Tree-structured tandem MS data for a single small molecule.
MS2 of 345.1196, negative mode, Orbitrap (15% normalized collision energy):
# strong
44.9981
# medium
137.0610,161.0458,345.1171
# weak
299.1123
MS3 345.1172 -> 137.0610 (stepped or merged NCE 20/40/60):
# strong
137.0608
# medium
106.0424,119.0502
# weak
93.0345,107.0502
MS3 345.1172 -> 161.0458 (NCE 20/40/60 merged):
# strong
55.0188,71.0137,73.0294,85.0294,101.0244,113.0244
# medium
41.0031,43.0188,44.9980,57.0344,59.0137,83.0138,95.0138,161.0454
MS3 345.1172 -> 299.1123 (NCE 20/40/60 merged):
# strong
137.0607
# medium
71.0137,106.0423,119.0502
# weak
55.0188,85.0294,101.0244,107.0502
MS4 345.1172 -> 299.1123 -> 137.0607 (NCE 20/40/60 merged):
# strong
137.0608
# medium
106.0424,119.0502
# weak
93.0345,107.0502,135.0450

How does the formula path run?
C15H21O9- -(C7H12O7)-> C8H9O2-
C15H21O9- -(C9H12O4)-> C6H9O5-
C15H21O9- -(CH2O2)-> C14H19O7- -(C6H10O5)-> C8H9O2-
ADDUCT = [M+HCOO]-
FORMULA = C14H20O7
CLASS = Organic oxygen compounds > Organooxygen compounds > Carbohydrates and carbohydrate conjugates
NP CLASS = Shikimates and Phenylpropanoids; Phenylethanoids (C6-C2); Phenylethanoids
NAME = Icariside D2
SMILES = OCCc1ccc(OC2OC(CO)C(O)C(O)C2O)cc1
